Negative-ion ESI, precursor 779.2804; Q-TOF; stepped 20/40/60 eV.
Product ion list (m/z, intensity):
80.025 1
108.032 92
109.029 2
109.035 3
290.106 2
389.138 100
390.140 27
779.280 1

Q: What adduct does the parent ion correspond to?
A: [2M-H]-
Q: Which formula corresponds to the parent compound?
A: C20H18N6O3
Q: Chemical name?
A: N-[3-(3-methylphenoxy)phenyl]-3-[3-(4H-1,2,4-triazol-3-yl)-1,2,4-oxadiazol-5-yl]propanamide
Q: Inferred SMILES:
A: c1c(C)cccc1Oc1cccc(NC(=O)CCc2nc(-c3nnc[nH]3)no2)c1
